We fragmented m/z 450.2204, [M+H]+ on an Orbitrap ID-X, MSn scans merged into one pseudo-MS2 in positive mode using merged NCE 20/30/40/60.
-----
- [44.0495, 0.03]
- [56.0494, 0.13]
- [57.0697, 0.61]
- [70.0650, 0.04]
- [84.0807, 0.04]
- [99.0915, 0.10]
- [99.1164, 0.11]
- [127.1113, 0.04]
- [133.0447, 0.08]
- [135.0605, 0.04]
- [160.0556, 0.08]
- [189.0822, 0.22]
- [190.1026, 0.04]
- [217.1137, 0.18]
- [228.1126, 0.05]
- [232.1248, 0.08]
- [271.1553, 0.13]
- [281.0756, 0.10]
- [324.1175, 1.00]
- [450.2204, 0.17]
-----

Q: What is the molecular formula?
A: C23H32FN3O3S
Q: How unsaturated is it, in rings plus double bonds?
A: 9
Q: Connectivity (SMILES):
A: CCCC(CCC)C(=O)N1CCCN(C2=NS(=O)(=O)C(c3ccc(F)cc3)=C2C)CC1
Q: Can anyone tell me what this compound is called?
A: 1-{4-[5-(4-FLUOROPHENYL)-4-METHYL-1,1-DIOXIDO-3-ISOTHIAZOLYL]-1,4-DIAZEPAN-1-YL}-2-PROPYL-1-PENTANONE
